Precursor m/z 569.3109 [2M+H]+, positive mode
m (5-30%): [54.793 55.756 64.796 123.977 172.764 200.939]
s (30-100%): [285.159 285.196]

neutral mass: 284.1525
formula: C17H20N2O2
instrument: Bruker timsTOF Pro 2
collision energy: 20 eV
ccs: 219.3
